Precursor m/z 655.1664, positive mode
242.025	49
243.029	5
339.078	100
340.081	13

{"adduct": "[2M+Na]+", "neutral_mass": "316.0882", "formula": "C16H16N2O3S", "precursor_ion": "C32H32N4NaO6S2+", "smiles": "c1(-c2nc(C(=O)N(CC(=O)O)C3CC3)cs2)ccccc1C", "name": "2-{N-cyclopropyl-1-[2-(2-methylphenyl)-1,3-thiazol-4-yl]formamido}acetic acid", "instrument": "Bruker timsTOF Pro 2", "collision_energy": "stepped 20/40/60 eV", "ccs": "238.3"}
